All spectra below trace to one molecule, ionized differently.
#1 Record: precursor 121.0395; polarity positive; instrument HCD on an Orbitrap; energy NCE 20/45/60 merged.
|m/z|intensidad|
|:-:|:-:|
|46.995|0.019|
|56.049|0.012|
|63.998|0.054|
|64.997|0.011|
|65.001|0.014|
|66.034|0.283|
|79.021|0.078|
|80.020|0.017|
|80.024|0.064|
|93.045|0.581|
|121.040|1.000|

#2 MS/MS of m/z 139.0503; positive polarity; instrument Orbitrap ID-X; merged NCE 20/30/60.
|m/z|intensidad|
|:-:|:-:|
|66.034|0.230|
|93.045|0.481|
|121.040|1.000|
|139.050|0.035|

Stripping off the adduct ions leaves 138.0428 from 121.0395 as [M+H-H2O]+; 138.0430 from 139.0503 as [M+H]+.
formula	C6H6N2O2
fragments	from the [M+H]+ precursor, 121.040 C6H5N2O+; 93.045 C5H5N2+
class	Azoles / Imidazoles
smiles	O=C(O)C=Cc1cnc[nH]1
name	urocanic acid
